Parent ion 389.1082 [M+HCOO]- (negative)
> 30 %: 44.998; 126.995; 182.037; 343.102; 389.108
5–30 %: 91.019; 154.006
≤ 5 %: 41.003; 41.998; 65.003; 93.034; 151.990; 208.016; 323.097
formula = C16H19ClF2N2O2
fragments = 343.102 C16H18ClF2N2O2-; 182.037 C9H9ClNO-; 154.006 C7H5ClNO-; 126.995 C6H4ClO-; 91.019 C6H3O-
groups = urea; benzene ring; aryl chloride
smiles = O=C(NC1CCC(F)(F)CC1)NC1CCOc2c(Cl)cccc21
instrument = Orbitrap ID-X, MSn scans merged into one pseudo-MS2
collision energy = NCE 15/20/40/60 merged
